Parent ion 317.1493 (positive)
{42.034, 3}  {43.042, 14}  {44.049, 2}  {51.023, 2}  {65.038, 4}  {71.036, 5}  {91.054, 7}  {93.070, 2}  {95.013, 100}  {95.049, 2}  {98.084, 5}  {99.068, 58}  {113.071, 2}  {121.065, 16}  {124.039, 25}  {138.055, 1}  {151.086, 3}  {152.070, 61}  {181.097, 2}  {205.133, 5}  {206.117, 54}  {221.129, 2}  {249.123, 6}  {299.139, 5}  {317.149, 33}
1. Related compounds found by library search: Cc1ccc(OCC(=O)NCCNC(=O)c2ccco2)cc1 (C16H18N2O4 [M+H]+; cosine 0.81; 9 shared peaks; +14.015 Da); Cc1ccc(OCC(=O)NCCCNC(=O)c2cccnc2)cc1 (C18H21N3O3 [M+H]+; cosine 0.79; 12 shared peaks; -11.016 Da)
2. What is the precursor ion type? [M+H]+
3. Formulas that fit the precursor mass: C17H20N2O4 (-0.9 ppm), C9H22ClFN6O3 (-1.8 ppm), C12H21ClN6O2 (+1.8 ppm); 22 CHNOPSFCl formulas within 5 ppm
4. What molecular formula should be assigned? C17H20N2O4
5. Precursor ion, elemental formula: C17H21N2O4+
6. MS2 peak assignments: 206.117 C12H16NO2+; 152.070 C8H10NO2+; 124.039 C6H6NO2+; 121.065 C8H9O+; 99.068 C5H9NO+; 95.013 C5H3O2+; 91.054 C7H7+; 43.042 C2H5N+
7. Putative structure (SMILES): Cc1ccccc1OCC(=O)NCCCNC(=O)c1ccco1
8. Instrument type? Orbitrap ID-X, MSn scans merged into one pseudo-MS2
9. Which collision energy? NCE 20/30/40/60 merged
